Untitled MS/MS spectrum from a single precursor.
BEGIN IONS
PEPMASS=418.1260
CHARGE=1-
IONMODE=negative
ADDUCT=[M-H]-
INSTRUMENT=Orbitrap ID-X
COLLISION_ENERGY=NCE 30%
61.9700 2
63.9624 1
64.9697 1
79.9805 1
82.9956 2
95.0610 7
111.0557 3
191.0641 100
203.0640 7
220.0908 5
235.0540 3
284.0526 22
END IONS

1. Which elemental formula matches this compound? C20H25N3O3S2
2. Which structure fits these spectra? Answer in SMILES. COc1ccc(CCS(=O)(=O)NCC(c2ccsc2)n2nc(C)cc2C)cc1
